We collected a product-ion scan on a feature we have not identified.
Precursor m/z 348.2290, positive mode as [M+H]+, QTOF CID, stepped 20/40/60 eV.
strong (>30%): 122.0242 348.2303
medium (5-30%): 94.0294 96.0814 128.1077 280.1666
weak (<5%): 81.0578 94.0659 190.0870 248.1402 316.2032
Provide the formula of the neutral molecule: C19H29N3O3. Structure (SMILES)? COC1CC(CN(C)C(=O)c2ccc(OC3CCCC3)nc2)N(C)C1.
